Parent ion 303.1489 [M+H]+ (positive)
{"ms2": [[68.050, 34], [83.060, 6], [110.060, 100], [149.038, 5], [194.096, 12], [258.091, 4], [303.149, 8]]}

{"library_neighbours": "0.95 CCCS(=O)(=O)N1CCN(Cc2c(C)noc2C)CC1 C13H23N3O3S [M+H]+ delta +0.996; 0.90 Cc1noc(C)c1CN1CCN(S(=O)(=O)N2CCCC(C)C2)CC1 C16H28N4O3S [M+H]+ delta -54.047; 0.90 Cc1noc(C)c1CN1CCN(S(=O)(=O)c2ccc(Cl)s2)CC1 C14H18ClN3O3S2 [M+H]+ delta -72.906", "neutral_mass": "302.1413", "formula": "C12H22N4O3S", "precursor_ion": "C12H23N4O3S+", "fragments": "194.096 C6H16N3O2S+; 110.060 C6H8NO+; 68.050 C4H6N+", "rdbe": "4", "groups": "tertiary amine; sulfonamide; piperazine", "smiles": "O=S(=O)(N(C)C)N1CCN(Cc2c(C)noc2C)CC1", "instrument": "Bruker timsTOF Pro 2", "collision_energy": "20/40/60 eV combined", "ccs": "165.4"}
